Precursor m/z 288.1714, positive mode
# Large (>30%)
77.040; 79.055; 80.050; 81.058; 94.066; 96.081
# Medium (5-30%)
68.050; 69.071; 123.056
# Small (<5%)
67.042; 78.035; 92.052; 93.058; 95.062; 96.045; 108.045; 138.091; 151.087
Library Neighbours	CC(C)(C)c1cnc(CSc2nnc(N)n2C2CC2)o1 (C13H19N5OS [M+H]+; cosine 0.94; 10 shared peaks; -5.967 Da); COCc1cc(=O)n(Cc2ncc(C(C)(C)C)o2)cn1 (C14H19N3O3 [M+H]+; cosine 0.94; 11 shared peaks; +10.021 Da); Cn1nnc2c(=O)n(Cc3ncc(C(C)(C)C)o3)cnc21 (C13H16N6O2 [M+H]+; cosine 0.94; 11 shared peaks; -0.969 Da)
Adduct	[M+H-H2O]+
Neutral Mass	305.1739
Candidate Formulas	C13H24FN3O4 (-1.3 ppm), C16H23N3O3 (+2.4 ppm), C14H28NO4P (-3.0 ppm), C11H23F4N3O2 (+6.7 ppm), C13H27N3O3S (-8.6 ppm); 15 CHNOPSFCl formulas within 10 ppm
Formula	C16H23N3O3
Precursor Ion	C16H22N3O2+
Fragments	96.081 C6H10N+, 94.066 C6H8N+, 81.058 C5H7N+, 80.050 C5H6N+, 79.055 C6H7+, 77.040 C6H5+, 69.071 C5H9+, 68.050 C4H6N+
Diagnostic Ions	77.040 = phenyl
Smiles	O=c1oc2ccccc2n1CCCN1CCN(CCO)CC1
Name	3-{3-[4-(2-hydroxyethyl)piperazin-1-yl]propyl}-2,3-dihydro-1,3-benzoxazol-2-one
Instrument	Bruker timsTOF Pro 2
Collision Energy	60 eV
Ccs	179.4
